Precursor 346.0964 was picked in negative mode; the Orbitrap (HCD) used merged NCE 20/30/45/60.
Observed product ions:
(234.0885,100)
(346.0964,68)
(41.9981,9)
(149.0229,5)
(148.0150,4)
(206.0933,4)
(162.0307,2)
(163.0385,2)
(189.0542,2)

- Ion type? [M-H]-
- Neutral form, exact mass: 347.1037
- Formula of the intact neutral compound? C17H18ClN3O3
- Write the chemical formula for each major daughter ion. 234.0885 C11H12N3O3-; 206.0933 C10H12N3O2-; 149.0229 C6H3N3O2-; 148.0150 C6H2N3O2-; 41.9981 CNO-
- What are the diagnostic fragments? 41.9981 = cyanate
- Output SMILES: O=C1NC2=C(C(=O)N(CC3CCCO3)C2)C(c2ccccc2Cl)N1
